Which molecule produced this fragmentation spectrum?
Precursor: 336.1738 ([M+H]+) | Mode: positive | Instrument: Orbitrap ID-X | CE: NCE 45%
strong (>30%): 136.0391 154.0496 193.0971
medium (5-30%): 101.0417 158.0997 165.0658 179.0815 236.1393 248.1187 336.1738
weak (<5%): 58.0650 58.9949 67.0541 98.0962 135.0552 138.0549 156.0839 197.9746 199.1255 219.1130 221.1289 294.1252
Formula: C17H25N3O2S
Groups: amide, tertiary amine, thioether, pyridine
Smiles: Cn1cccc(C(=O)N2CCCN(C3CCSCC3)CC2)c1=O
